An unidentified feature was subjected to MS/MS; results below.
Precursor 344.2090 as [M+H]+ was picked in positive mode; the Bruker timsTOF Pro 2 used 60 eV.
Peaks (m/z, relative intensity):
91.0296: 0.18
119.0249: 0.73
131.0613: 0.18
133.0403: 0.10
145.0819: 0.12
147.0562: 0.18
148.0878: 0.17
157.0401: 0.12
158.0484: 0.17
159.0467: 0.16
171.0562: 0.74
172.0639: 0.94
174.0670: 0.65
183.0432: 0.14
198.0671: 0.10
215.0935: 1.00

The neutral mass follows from [M+H]+ as 344.2090 - 1.0073 = 343.2017 Da.
formula_candidates=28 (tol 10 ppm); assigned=C18H25N5O2; error=+2.6 ppm; rdbe=9
Working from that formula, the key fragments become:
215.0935 C11H11N4O+, loss of C7H15NO
174.0670 C9H8N3O+, loss of C9H18N2O
171.0562 C10H7N2O+, loss of C8H19N3O
148.0878 C8H10N3+, loss of C10H16N2O2
147.0562 C8H7N2O+, loss of C10H19N3O
119.0249 C6H3N2O+, loss of C12H23N3O
91.0296 C5H3N2+, loss of C13H23N3O2
Putative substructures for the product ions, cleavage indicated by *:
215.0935 *C(=O)Nc1ccc(-n2nc(C)cc2C)nc1
119.0249 *C(=O)Nc1ccc(*)nc1
91.0296 *Nc1ccc(*)nc1
Candidate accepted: Cc1cc(C)n(-c2ccc(NC(=O)NCCC3CCCCO3)cn2)n1, C18H25N5O2.
